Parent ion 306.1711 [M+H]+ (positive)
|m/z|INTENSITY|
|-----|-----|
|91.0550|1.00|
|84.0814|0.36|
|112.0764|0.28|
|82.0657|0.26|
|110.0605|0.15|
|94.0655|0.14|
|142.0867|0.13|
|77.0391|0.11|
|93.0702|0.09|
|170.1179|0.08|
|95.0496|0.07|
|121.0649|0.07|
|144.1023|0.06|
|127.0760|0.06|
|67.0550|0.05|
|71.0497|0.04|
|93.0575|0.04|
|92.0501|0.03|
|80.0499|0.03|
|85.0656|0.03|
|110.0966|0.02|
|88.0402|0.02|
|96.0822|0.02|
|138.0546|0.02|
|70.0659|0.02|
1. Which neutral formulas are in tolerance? C17H23NO4 (+3.7 ppm), C17H24ClN3 (-6.7 ppm), C12H23F4NO3 (+7.9 ppm); 19 CHNOPSFCl formulas within 10 ppm
2. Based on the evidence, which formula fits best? C17H23NO4
3. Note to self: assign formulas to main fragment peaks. 142.0867 C7H12NO2+, 112.0764 C6H10NO+, 110.0605 C6H8NO+, 94.0655 C6H8N+, 91.0550 C7H7+, 84.0814 C5H10N+, 82.0657 C5H8N+, 77.0391 C6H5+
4. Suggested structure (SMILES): COC(=O)C1CCN(C(=O)CCOc2ccc(C)cc2)CC1
5. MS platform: Bruker timsTOF Pro 2
6. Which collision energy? 60 eV
